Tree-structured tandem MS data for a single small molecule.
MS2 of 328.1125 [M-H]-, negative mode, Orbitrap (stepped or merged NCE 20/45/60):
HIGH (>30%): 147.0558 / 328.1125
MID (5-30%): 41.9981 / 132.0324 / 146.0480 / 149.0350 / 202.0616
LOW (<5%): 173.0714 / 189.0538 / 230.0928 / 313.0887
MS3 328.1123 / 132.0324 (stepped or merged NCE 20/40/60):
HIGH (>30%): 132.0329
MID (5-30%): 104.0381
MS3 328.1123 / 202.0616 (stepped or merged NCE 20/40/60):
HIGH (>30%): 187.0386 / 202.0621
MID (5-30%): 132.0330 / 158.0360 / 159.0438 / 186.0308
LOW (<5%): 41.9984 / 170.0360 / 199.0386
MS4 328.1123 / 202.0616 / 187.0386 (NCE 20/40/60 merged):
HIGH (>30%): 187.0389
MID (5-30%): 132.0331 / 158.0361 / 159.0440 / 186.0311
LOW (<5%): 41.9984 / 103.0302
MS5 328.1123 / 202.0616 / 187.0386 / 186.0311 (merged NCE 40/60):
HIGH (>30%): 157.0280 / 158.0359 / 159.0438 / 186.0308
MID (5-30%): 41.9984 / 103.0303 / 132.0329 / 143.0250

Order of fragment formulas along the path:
C17H18N3O2S-, minus C10H14NOS gives C7H4N2O-
C17H18N3O2S-, minus C7H10S gives C10H8N3O2-, minus CH3 gives C9H5N3O2-, minus H gives C9H4N3O2-
{"formula": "C17H19N3O2S", "smiles": "O=C(NCC(C)Cc1cccs1)c1ccc2[nH]c(=O)n(C)c2c1"}
